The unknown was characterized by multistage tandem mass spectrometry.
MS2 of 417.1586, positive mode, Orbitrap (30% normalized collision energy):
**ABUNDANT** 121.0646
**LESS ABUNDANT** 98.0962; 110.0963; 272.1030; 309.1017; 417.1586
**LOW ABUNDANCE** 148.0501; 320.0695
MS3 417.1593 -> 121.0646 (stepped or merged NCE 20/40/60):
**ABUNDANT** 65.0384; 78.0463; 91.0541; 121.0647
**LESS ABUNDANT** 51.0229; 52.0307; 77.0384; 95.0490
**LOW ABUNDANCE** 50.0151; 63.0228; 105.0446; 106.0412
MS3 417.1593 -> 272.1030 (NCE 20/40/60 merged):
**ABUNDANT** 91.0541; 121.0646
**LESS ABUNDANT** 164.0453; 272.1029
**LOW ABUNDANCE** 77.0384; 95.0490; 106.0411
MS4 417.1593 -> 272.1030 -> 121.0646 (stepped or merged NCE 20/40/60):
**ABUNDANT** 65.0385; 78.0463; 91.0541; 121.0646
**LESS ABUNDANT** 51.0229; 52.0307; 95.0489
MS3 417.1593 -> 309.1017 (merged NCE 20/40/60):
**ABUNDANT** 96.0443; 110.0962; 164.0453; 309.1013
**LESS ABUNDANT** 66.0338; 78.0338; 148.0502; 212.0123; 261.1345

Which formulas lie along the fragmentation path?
C20H25N4O4S+ -(C12H16N4O3S)-> C8H9O+
C20H25N4O4S+ -(C7H8O)-> C13H17N4O3S+
Adduct	[M+H]+
Formula	C20H24N4O4S
Smiles	COc1cccc(Cn2nc3ccc(S(=O)(=O)N4CCC(C)CC4)cn3c2=O)c1
